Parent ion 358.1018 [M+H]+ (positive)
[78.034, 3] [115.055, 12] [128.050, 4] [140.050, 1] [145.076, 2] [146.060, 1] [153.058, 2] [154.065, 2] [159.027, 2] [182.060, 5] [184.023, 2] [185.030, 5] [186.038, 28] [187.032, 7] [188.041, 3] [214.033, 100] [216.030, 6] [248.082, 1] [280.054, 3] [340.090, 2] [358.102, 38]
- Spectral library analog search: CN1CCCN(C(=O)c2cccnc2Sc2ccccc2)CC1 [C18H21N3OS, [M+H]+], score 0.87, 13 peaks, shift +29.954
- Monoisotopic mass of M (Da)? 357.0936
- Which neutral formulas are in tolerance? C21H15N3OS (+2.6 ppm), C12H18F3N3O4S (-7.0 ppm), C20H14F3NO2 (-8.8 ppm); 102 CHNOPSFCl formulas within 10 ppm
- What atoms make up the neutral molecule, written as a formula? C21H15N3OS
- Molecule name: 2-(phenylsulfanyl)-N-(quinolin-2-yl)pyridine-3-carboxamide
- Report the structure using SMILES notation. O=C(Nc1ccc2ccccc2n1)c1cccnc1Sc1ccccc1
- MS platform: Bruker timsTOF Pro 2
- Which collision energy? 20/40/60 eV combined
- CCS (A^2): 183.9
